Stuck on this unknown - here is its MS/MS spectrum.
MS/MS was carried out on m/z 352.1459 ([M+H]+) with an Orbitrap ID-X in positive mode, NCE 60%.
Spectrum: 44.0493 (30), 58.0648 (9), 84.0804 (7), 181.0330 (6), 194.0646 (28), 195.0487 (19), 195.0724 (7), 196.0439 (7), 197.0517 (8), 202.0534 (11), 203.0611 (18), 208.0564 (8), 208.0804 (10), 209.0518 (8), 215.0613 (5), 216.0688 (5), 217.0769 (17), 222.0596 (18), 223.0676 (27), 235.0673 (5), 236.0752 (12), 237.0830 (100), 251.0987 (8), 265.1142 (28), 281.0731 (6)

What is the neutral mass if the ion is [M+H]+? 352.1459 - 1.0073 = 351.1386 Da.
Taking C17H19F2N3O3 from the 34 candidates at 5 ppm (-2.3 ppm error, RDBE 9).
Main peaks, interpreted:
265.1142 C14H15F2N2O+, loss of C3H5NO2
237.0830 C12H11F2N2O+, loss of C5H9NO2
223.0676 C11H9F2N2O+, loss of C6H11NO2
222.0596 C11H8F2N2O+, loss of C6H12NO2
195.0487 C10H7F2NO+, loss of C7H13N2O2
194.0646 C10H8F2N2+, loss of C7H12NO3
44.0493 C2H6N+, loss of C15H14F2N2O3
What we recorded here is lomefloxacin, with formula C17H19F2N3O3 and SMILES CCn1cc(C(=O)O)c(=O)c2cc(F)c(N3CCNC(C)C3)c(F)c21.
Which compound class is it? Organoheterocyclic compounds > Quinolines and derivatives > Quinoline carboxylic acids
